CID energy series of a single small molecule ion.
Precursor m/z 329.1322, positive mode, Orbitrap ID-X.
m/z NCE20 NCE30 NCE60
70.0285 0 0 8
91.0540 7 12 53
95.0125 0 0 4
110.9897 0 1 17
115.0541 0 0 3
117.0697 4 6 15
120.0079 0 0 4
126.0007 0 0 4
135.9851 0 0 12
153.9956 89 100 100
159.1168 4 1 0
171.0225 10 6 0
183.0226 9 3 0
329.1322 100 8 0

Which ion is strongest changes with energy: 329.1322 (C18H21N2O2S+) at the low end, 153.9956 (C6H4NO2S+) at the high end.
adduct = [M+H]+
fragments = 153.9956 C6H4NO2S+, 135.9851 C6H2NOS+, 117.0697 C9H9+, 110.9897 C5H3OS+, 91.0540 C7H7+
formula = C18H20N2O2S
smiles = NC(=O)c1csc(C(=O)N2CCCC2CCc2ccccc2)c1
